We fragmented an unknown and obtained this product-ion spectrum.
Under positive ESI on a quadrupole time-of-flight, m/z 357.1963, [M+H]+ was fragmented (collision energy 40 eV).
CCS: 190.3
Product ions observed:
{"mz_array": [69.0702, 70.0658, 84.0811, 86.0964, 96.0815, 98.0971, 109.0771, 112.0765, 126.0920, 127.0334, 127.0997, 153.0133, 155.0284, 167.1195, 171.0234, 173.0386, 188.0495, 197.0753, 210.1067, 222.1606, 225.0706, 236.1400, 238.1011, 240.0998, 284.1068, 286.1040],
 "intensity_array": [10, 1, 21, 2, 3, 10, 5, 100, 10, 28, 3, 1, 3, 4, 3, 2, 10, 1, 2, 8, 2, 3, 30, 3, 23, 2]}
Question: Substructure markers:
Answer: 84.0811 = tetrahydropyridinium (piperidine type)
Question: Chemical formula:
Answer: C16H28N4O3S
Question: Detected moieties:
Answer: amide, sulfonamide, piperidine, pyrazole
Question: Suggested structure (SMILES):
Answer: Cc1nn(CC(=O)N2CCCCC2)c(C)c1S(=O)(=O)NC(C)(C)C
